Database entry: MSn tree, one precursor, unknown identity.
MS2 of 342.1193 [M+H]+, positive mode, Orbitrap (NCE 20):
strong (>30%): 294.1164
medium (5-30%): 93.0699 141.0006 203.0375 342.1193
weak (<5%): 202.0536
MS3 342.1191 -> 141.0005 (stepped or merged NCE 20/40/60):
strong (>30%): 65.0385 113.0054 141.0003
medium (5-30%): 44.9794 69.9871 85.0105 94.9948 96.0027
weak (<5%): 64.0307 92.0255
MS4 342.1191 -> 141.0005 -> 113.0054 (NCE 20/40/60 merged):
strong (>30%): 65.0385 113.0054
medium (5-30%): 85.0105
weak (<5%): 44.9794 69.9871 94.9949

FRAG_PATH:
C16H24NO3S2+ -(C10H19NOS)-> C6H5O2S+ -(CO)-> C5H5OS+
Which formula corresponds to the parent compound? C16H23NO3S2. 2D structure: CCOc1ccccc1S(=O)(=O)N1C2CCC1CC(SC)C2.
